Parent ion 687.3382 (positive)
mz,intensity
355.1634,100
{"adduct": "[2M+Na]+", "neutral_mass": "332.1736", "formula": "C18H24N2O4", "fragments": "355.1634 C18H24N2NaO4+", "rdbe": "8", "instrument": "Bruker timsTOF Pro 2", "collision_energy": "40 eV", "ccs": "261.3"}
